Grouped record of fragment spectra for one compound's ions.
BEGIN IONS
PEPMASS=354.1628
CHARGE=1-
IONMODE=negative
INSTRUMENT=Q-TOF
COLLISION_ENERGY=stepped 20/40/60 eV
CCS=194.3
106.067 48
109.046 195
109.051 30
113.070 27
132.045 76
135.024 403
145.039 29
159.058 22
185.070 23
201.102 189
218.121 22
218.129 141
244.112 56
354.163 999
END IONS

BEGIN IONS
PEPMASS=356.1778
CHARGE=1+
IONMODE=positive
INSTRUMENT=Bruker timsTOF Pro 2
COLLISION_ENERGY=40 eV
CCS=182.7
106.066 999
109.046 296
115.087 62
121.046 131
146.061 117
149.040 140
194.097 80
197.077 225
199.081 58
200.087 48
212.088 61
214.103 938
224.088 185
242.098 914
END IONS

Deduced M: 355.1701 from 354.1628 as [M-H]-; 355.1705 from 356.1778 as [M+H]+.
FORMULA	C20H22FN3O2
FRAGMENTS	from the [M-H]- precursor, 218.129 C12H16N3O-, 201.102 C12H13N2O-, 132.045 C8H6NO-, 109.046 C7H6F-
SMILES	NC(=O)C1CCCN1Cc1ccccc1NC(=O)Cc1cccc(F)c1
